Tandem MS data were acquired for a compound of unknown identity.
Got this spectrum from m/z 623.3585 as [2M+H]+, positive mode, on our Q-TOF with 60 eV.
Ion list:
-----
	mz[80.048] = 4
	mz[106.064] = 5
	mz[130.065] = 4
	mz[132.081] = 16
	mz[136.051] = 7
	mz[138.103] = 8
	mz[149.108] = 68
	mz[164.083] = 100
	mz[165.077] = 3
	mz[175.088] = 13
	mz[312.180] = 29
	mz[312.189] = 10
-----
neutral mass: 311.1746
fragments: 312.180 C17H22N5O+, 175.088 C10H11N2O+, 164.083 C8H10N3O+, 149.108 C9H13N2+, 138.103 C7H12N3+, 136.051 C6H6N3O+, 132.081 C9H10N+, 106.064 C7H8N+
formula: C17H21N5O
groups: urea; pyridine; pyrrolidine; pyrazole
smiles: Cn1cc(NC(=O)N2CCCC2c2cccnc2)c(C2CC2)n1
name: N-(3-cyclopropyl-1-methyl-1H-pyrazol-4-yl)-2-(pyridin-3-yl)pyrrolidine-1-carboxamide
